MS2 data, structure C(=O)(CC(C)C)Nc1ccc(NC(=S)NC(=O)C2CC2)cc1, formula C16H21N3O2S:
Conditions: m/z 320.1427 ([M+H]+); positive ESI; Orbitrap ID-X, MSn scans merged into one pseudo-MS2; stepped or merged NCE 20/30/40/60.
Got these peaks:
'44.013': 0.07
'57.070': 0.39
'66.046': 0.08
'69.033': 0.09
'86.060': 0.24
'92.049': 0.13
'93.057': 0.58
'109.076': 0.23
'151.032': 0.22
'193.133': 0.48
'235.090': 1.00
'252.116': 0.67
